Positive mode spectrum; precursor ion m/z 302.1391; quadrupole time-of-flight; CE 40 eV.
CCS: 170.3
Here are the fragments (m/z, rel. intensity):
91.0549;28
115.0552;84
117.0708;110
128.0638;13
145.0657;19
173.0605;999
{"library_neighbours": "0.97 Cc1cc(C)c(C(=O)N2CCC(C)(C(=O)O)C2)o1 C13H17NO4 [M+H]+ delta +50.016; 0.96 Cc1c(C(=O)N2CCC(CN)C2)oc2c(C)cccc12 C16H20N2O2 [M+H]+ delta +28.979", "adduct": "[M+H]+", "neutral_mass": "301.1314", "formula": "C17H19NO4", "fragments": "173.0605 C11H9O2+; 117.0708 C9H9+; 115.0552 C9H7+", "smiles": "Cc1c(C(=O)N2CCC(C)(C(=O)O)C2)oc2c(C)cccc12"}
